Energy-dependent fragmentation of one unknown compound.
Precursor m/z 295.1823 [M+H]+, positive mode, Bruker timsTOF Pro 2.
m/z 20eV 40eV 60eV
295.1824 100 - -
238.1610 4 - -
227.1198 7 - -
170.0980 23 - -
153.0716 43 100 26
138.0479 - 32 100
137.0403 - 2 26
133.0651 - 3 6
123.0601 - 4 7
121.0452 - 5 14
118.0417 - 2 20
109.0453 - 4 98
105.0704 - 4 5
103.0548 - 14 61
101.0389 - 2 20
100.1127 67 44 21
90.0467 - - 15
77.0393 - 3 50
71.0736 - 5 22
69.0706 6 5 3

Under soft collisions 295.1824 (C16H24FN2O2+) leads; under hard collisions 138.0479 (C8H7FO+) leads.
Give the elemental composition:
C16H23FN2O2
Assigned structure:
C(Cc1ccc(F)c(OC)c1)NC(=O)N(C)C(C)C1CC1
